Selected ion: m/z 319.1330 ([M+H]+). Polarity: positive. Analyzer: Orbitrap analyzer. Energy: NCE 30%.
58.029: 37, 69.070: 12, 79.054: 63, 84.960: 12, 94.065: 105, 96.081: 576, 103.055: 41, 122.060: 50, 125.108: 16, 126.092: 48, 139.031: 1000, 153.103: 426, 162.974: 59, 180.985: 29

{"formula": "C16H19ClN4O", "precursor_ion": "C16H20ClN4O+", "smiles": "CC(c1ccc(Cl)cc1)N(C)C(=O)C1CCc2n[nH]nc2C1"}
